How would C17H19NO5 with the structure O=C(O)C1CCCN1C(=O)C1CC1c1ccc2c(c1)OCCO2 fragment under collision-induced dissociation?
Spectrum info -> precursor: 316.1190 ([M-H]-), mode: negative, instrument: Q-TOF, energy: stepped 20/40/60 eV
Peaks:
DOMINANT: 316.1187 [C17H18NO5-] | INTERMEDIATE: 173.0238 [C10H5O3-] 175.0405 [C10H7O3-] 201.0558 [C12H9O3-] 216.1030 [C13H14NO2-] 244.0979 [C14H14NO3-] 272.1283 [C16H18NO3-] | MINOR: 114.0559 [C5H8NO2-] 117.0347 [C8H5O-] 145.0302 [C9H5O2-] 146.0376 [C9H6O2-] 202.0876 [C12H12NO2-]
